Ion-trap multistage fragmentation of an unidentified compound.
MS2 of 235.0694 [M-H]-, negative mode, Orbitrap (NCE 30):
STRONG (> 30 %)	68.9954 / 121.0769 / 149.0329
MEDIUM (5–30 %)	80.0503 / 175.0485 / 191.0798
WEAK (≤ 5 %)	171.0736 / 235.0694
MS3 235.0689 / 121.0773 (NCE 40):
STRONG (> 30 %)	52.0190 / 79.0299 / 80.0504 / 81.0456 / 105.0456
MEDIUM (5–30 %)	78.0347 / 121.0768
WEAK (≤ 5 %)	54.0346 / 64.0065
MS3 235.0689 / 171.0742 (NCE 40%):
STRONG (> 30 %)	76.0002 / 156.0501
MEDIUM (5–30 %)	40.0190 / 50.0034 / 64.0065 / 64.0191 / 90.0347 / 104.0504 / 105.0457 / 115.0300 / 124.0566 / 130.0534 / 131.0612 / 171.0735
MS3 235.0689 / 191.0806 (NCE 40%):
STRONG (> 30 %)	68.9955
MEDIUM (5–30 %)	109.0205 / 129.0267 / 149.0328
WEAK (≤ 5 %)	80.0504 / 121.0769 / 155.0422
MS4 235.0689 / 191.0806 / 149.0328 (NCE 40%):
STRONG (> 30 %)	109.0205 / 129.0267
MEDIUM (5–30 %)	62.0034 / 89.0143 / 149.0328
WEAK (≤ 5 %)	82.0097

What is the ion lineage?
C9H10F3N2O2-, minus C2HF3O2 gives C7H9N2-
C9H10F3N2O2-, minus CHFO2 gives C8H9F2N2-
C9H10F3N2O2-, minus CO2 gives C8H10F3N2-, minus C3H6 gives C5H4F3N2-
{"formula": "C9H11F3N2O2", "smiles": "Cc1cn(C(C)(C)C(=O)O)nc1C(F)(F)F"}
